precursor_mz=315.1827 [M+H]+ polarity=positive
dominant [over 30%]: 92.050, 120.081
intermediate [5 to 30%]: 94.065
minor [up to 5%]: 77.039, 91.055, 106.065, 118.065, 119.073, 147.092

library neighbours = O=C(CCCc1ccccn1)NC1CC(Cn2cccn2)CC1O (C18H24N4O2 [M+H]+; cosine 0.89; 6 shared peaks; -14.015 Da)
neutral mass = 314.1743
formula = C17H22N4O2
fragments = 120.081 C8H10N+; 94.065 C6H8N+; 92.050 C6H6N+
groups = tertiary amine; pyridine
name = 2-(1-{3-[(3-cyclopropyl-1,2,4-oxadiazol-5-yl)methoxy]azetidin-1-yl}ethyl)-4-methylpyridine
smiles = o1nc(C2CC2)nc1COC1CN(C(C)c2cc(C)ccn2)C1
instrument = Bruker timsTOF Pro 2
collision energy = 60 eV
ccs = 179.0
